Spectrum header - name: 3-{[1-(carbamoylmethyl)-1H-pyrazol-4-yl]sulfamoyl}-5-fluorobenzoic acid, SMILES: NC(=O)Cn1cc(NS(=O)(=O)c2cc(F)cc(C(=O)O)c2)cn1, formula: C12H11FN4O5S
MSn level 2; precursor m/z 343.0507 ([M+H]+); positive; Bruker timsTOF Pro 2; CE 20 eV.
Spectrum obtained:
111.065:136 139.061:99 268.020:886 286.033:149 297.044:600 298.031:944 325.042:237 343.052:999
